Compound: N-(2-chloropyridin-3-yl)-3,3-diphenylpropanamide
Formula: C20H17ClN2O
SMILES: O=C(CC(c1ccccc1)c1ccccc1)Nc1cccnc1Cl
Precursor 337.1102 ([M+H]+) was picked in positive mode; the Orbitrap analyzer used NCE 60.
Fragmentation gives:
- medium: 111.0549 165.0696 152.0616 93.0443 191.0852
- large: 129.0210 167.0852
